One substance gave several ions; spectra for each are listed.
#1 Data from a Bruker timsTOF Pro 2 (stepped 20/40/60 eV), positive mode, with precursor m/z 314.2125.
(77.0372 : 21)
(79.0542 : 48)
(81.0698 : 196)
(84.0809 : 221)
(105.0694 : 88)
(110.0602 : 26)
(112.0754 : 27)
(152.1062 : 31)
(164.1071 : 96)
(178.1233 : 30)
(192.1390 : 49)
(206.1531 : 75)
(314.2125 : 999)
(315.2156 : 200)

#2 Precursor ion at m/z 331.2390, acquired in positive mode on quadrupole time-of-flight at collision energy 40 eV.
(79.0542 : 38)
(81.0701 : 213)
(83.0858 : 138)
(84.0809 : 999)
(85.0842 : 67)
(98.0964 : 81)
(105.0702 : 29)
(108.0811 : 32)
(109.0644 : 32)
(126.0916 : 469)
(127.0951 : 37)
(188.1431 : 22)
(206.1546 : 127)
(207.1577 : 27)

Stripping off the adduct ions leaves 330.2318 from 314.2125 as [M+H-NH3]+, 330.2317 from 331.2390 as [M+H]+.
FORMULA: C20H30N2O2
FRAGMENTS: from the [M+H]+ precursor, 206.1546 C13H20NO+, 126.0916 C7H12NO+, 84.0809 C5H10N+, 83.0858 C6H11+, 81.0701 C6H9+
SMILES: Cc1cccc(C)c1OC1CCN(C(=O)C2CCCC(N)C2)CC1
